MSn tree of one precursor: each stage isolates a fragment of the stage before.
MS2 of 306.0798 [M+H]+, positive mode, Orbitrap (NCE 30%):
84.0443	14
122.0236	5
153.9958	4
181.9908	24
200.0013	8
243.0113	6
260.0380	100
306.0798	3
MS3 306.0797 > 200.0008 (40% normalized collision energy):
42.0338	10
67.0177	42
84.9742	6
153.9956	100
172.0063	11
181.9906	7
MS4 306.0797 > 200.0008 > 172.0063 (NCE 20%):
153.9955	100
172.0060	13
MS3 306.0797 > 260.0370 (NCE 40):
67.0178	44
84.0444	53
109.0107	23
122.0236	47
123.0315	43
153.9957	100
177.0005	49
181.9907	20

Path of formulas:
C15H16NO4S+ -(C8H10)-> C7H6NO4S+ -(CO)-> C6H6NO3S+
C15H16NO4S+ -(C2H6O)-> C13H10NO3S+
Predicted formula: C15H15NO4S. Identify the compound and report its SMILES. c1(C)[nH]c(=O)c(Sc2ccccc2)c(O)c1C(=O)OCC.
